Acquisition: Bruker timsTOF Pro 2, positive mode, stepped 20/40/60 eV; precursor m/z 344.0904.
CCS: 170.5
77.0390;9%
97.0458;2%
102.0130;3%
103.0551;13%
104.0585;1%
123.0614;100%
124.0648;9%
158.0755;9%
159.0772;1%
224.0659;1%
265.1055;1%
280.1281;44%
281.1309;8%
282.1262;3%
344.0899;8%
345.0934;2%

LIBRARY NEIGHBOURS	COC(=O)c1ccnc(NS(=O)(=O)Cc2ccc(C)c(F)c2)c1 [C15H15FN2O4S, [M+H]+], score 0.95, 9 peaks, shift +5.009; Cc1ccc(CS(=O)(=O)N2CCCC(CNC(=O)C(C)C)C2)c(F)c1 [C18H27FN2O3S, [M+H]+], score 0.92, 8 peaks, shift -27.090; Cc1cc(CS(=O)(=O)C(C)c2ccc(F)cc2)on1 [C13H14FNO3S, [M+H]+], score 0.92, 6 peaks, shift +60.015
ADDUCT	[M+H]+
NEUTRAL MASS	343.0824
FORMULA	C14H18FN3O2S2
FRAGMENTS	123.0614 C8H8F+; 77.0390 C6H5+
DIAGNOSTIC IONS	77.0390 = phenyl
SMILES	Cc1ccc(CS(=O)(=O)Nc2nnc(C(C)(C)C)s2)cc1F
